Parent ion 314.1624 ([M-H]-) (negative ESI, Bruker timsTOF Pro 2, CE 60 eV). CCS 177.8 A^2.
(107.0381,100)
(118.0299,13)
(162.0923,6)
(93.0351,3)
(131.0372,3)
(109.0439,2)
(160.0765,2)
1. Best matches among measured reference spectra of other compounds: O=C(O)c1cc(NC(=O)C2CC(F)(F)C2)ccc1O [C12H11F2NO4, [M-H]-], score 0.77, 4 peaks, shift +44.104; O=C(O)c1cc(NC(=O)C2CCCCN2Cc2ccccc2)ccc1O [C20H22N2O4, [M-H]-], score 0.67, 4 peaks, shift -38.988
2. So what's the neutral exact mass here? 315.1695
3. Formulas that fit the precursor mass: C16H21N5O2 (+0.5 ppm), C13H27F2NO3S (+5.4 ppm), C10H23F2N5O4 (-6.8 ppm), C14H20F3N5 (+8.2 ppm); 23 CHNOPSFCl formulas within 10 ppm
4. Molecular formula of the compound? C16H21N5O2
5. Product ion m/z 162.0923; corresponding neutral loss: C6H8N4O
6. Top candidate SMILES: CCC1CN(C(=O)Cn2nnnc2C(C)C)c2ccccc2O1
